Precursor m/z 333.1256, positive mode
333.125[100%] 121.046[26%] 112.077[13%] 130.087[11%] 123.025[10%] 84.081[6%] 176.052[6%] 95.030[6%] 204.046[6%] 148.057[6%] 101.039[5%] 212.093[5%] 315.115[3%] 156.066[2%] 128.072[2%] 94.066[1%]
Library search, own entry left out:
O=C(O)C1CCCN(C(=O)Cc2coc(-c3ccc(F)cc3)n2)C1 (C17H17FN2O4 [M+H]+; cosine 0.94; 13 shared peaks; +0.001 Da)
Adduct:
[M+H]+
What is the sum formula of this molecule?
C17H17FN2O4
Notable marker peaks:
84.081 = tetrahydropyridinium (piperidine type)
Which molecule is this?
1-{2-[2-(4-fluorophenyl)-1,3-oxazol-4-yl]acetyl}piperidine-4-carboxylic acid
Molecular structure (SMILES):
O=C(O)C1CCN(C(=O)Cc2coc(-c3ccc(F)cc3)n2)CC1
Instrument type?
Bruker timsTOF Pro 2
Energy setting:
stepped 20/40/60 eV
Collision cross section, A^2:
179.3
